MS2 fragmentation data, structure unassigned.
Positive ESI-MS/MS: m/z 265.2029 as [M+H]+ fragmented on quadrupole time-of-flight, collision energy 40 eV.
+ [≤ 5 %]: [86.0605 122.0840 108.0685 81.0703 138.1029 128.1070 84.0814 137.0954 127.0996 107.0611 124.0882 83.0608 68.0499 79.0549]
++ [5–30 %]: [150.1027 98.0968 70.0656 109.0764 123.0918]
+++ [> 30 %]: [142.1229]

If [M+H]+ is correct, the neutral compound is 265.2029 - 1.0073 = 264.1956 Da.
Within 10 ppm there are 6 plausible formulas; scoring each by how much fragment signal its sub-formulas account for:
C11H25FN4O2 -2.0 ppm, 69%
C14H24N4O +2.3 ppm, 100%
C12H29N2O2P -3.9 ppm, 69%
C7H21FN10 +8.2 ppm, 35%
Fragment-based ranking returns C14H24N4O; error = +2.3 ppm, RDBE = 5.
Here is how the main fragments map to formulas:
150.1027 C8H12N3+, loss of C6H13NO
142.1229 C8H16NO+, loss of C6H9N3
123.0918 C7H11N2+, loss of C7H14N2O
109.0764 C6H9N2+, loss of C8H16N2O
98.0968 C6H12N+, loss of C8H13N3O
86.0605 C4H8NO+, loss of C10H17N3
70.0656 C4H8N+, loss of C10H17N3O
The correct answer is N-[2-(2,2-dimethylmorpholin-4-yl)ethyl]-2,6-dimethylpyrimidin-4-amine, C14H24N4O, SMILES Cc1cc(NCCN2CCOC(C)(C)C2)nc(C)n1.
